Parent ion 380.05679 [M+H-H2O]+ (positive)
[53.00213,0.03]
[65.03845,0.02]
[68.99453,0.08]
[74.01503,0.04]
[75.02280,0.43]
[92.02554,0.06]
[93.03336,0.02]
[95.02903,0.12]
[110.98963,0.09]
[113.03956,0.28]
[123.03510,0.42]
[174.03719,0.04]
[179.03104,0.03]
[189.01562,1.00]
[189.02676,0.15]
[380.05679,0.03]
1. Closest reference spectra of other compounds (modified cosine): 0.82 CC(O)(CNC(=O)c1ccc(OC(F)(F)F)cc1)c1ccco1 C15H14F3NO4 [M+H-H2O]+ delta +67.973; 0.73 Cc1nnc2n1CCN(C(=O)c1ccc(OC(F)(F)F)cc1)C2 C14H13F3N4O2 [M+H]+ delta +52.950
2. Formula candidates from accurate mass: C17H12F4N3O2P (-0.6 ppm), C18H14F3NO4S (+1.3 ppm), C11H21ClFNO9S (-2.2 ppm), C10H19ClF2N3O7P (-4.1 ppm); 96 CHNOPSFCl formulas within 5 ppm
3. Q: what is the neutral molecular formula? C18H14F3NO4S
4. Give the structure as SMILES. O=C(NCC(O)c1ccc(-c2cccs2)o1)c1ccc(OC(F)(F)F)cc1
5. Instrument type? Orbitrap ID-X, MSn scans merged into one pseudo-MS2
6. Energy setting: NCE 15/20/30/40/60 merged
